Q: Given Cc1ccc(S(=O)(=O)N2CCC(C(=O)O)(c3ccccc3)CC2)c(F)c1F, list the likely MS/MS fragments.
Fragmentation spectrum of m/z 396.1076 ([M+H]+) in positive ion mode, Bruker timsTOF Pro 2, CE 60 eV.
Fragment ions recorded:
190.998 (20, C7H5F2O2S+), 158.097 (14), 155.042 (17), 143.031 (28), 131.085 (18, C10H11+), 127.036 (100, C7H5F2+), 101.020 (11), 91.055 (25)
CCS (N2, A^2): 187.6
